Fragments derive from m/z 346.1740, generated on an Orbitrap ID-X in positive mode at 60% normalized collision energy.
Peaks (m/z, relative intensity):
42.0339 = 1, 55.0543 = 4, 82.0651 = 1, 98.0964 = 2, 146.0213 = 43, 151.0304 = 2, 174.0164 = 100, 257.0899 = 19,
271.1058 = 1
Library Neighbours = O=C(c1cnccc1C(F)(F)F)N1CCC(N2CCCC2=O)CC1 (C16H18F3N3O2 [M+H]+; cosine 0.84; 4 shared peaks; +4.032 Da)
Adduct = [M+H]+
Formula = C16H22F3N3O2
Precursor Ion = C16H23F3N3O2+
Fragments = 257.0899 C12H12F3N2O+; 174.0164 C7H3F3NO+; 146.0213 C6H3F3N+
Smiles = CC1CN(C(=O)c2ccncc2C(F)(F)F)CCN1CC(C)(C)O
